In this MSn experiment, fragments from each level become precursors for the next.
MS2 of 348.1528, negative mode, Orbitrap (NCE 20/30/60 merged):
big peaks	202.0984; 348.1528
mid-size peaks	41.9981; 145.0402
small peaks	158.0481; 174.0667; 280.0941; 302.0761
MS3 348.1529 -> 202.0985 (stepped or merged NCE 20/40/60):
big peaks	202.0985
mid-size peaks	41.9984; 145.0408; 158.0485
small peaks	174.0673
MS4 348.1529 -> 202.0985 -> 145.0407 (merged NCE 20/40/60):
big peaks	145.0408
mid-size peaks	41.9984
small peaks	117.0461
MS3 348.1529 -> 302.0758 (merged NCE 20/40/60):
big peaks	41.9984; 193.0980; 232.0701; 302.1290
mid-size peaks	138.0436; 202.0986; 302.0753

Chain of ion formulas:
C18H20F2N3O2- -(C7H8F2O)-> C11H12N3O- -(C3H7N)-> C8H5N2O-
- Precursor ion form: [M-H]-
- Provide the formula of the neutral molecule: C18H21F2N3O2
- Proposed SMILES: c1(=O)[nH]c(CN(CC)C(=O)C2CCC(F)(F)CC2)nc2ccccc12
